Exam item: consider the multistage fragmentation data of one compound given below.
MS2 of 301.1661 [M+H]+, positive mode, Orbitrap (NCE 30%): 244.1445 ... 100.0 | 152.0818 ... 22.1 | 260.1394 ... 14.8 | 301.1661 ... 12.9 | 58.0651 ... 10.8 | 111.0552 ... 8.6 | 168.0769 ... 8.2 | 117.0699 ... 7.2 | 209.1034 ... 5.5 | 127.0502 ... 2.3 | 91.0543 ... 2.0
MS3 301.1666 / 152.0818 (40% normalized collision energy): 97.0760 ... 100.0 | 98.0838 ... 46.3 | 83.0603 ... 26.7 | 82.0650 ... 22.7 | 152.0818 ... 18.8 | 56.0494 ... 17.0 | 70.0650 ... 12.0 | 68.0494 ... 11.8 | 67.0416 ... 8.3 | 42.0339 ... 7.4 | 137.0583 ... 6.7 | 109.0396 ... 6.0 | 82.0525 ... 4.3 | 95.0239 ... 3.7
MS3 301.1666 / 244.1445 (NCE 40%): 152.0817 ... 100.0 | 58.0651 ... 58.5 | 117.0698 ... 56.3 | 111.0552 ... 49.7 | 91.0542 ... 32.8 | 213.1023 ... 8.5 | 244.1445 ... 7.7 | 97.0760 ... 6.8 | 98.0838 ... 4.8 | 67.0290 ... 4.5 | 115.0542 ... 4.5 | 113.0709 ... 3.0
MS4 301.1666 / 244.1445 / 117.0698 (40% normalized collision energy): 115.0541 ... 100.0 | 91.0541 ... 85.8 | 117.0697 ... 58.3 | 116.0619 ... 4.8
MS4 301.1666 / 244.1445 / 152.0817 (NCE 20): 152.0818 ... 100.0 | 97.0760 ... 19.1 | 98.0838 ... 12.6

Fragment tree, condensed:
C16H21N4O2+, minus C9H11NO gives C7H10N3O+
C16H21N4O2+, minus C2H3NO gives C14H18N3O+, minus C5H9N3O gives C9H9+
C16H21N4O2+, minus C2H3NO gives C14H18N3O+, minus C7H8 gives C7H10N3O+
- Which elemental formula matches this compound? C16H20N4O2
- SMILES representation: Cc1nonc1C(=O)N1CCN(C)C(Cc2ccccc2)C1
